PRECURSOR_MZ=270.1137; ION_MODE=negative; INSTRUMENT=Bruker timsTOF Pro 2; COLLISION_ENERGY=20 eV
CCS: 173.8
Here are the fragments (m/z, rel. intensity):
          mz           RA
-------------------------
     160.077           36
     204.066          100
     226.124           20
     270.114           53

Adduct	[M-H]-
Formula	C16H17NO3
Groups	carboxylic acid, amide, benzene ring
Name	3-[({bicyclo[2.2.1]hept-5-en-2-yl}formamido)methyl]benzoic acid
Smiles	C1=CC2CC1CC2C(=O)NCc1cccc(C(=O)O)c1
